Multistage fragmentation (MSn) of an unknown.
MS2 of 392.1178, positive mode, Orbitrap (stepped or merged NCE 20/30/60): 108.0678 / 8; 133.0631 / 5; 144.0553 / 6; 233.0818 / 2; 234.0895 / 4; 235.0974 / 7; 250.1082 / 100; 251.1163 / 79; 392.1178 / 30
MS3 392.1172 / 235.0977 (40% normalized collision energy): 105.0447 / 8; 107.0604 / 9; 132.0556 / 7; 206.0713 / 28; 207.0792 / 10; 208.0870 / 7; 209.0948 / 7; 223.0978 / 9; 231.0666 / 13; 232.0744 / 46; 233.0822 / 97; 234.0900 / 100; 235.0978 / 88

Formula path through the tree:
C20H18N5O2S+, minus C6H7NO2S gives C14H11N4+
adduct	[M+H]+
formula	C20H17N5O2S
smiles	Nc1ccc(Nc2nc3ccccc3nc2NS(=O)(=O)c2ccccc2)cc1
